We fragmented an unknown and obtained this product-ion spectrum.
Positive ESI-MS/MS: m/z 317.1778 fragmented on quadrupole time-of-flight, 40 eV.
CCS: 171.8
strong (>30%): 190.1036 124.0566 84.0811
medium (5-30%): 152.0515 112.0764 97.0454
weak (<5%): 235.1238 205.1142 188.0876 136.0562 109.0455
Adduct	[M+H]+
Precursor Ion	C17H22FN4O+
Formula	C17H21FN4O
Groups	amide, tertiary amine, benzene ring, pyrrolidine, pyrazole, aryl fluoride
Name	2-(4-fluorophenyl)-2-{2-[(4-methyl-1H-pyrazol-1-yl)methyl]pyrrolidin-1-yl}acetamide
Smiles	Cc1cnn(CC2CCCN2C(C(N)=O)c2ccc(F)cc2)c1
